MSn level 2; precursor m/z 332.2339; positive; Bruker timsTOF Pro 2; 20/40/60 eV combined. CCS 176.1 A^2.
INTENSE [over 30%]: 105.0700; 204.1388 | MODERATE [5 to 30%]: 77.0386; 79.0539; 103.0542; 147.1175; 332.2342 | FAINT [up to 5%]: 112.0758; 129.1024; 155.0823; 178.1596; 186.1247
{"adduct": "[M+H]+", "neutral_mass": "331.2260", "precursor_ion": "C19H30N3O2+", "fragments": "204.1388 C13H18NO+, 147.1175 C11H15+, 105.0700 C8H9+", "diagnostic_ions": "77.0386 = phenyl", "formula": "C19H29N3O2", "rdbe": "7", "groups": "lactam; urea; benzene ring", "smiles": "c1(C)ccc(CC(CC)N(C)C(=O)NC2CCC(=O)N(C)C2)cc1", "name": "3-methyl-1-(1-methyl-6-oxopiperidin-3-yl)-3-[1-(4-methylphenyl)butan-2-yl]urea"}
